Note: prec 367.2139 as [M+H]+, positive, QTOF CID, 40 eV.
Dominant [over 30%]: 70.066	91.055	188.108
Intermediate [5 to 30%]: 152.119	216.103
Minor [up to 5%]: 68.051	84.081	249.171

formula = C21H26N4O2
smiles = O=C(C1CCCN1C(=O)Cc1ccccc1)N1CCC(n2cccn2)CC1
